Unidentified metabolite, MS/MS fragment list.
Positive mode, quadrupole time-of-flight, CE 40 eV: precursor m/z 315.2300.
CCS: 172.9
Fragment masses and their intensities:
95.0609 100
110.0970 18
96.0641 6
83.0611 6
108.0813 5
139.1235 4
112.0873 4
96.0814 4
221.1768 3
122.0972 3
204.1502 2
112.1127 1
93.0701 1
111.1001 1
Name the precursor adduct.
[M+H]+
Neutral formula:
C17H26N6
Substructure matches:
secondary amine, tertiary amine, piperidine, imidazole, pyrazole
2D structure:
Cc1n[nH]cc1CN(Cc1nccn1C)C1CC12CCNCC2
